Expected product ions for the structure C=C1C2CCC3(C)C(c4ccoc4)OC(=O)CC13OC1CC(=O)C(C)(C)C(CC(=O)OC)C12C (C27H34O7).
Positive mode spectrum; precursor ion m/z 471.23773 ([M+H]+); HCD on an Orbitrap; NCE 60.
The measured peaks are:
large (>30%): 67.05409 [C5H7+]; 81.03332 [C5H5O+]; 95.04909 [C6H7O+]; 95.08537 [C7H11+]; 105.06963 [C8H9+]
